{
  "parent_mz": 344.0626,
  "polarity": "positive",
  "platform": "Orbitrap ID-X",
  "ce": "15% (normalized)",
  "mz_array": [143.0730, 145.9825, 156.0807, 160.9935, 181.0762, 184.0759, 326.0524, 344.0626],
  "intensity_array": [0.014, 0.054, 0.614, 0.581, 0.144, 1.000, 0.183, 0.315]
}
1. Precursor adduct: [M+H]+
2. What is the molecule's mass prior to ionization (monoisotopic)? 343.0546
3. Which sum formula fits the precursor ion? C17H15ClN3OS+
4. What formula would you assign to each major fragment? 184.0759 C12H10NO+, 160.9935 C5H6ClN2S+, 156.0807 C11H10N+
5. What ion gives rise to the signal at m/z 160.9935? C5H6ClN2S+
6. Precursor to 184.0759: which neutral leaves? C5H5ClN2S
7. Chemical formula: C17H14ClN3OS
8. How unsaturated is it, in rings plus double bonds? 12
9. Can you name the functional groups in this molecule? amide; aniline nitrogen; benzene ring; thiophene; aryl chloride
10. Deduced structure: c1ccc2cccc(NCC(=O)NN=Cc3ccc(Cl)s3)c2c1
